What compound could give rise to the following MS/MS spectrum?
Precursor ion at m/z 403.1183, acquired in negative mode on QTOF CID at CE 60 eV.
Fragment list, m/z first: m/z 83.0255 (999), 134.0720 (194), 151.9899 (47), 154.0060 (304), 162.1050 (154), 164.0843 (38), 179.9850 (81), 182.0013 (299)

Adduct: [M-H]-
Neutral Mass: 404.1251
Fragments: 182.0013 C8H5ClNO2-, 154.0060 C7H5ClNO-, 83.0255 C3H3N2O-
Formula: C19H21ClN4O4
Groups: amide, lactam, benzene ring, aryl chloride
Smiles: Cc1nc(C2(NC(=O)CN3C(=O)COc4ccc(Cl)cc43)CCCCC2)no1
Name: 2-(6-chloro-3-oxo-3,4-dihydro-2H-1,4-benzoxazin-4-yl)-N-[1-(5-methyl-1,2,4-oxadiazol-3-yl)cyclohexyl]acetamide
